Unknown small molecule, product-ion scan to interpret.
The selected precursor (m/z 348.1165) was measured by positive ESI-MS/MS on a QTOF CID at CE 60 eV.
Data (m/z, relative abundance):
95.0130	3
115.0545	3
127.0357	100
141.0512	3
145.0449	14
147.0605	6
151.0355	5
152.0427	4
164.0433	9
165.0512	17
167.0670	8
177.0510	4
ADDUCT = [M+H]+
NEUTRAL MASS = 347.1081
PRECURSOR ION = C17H16F2N3O3+
FRAGMENTS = 167.0670 C10H9F2+, 165.0512 C10H7F2+, 164.0433 C10H6F2+, 145.0449 C10H6F+, 127.0357 C7H5F2+
FORMULA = C17H15F2N3O3
RDBE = 11
GROUPS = alcohol; tertiary amine; benzene ring; pyrrolidine; furan; aryl fluoride
SMILES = c1ccc(-c2nnc(CN3CC(O)CC3c3ccc(F)c(F)c3)o2)o1
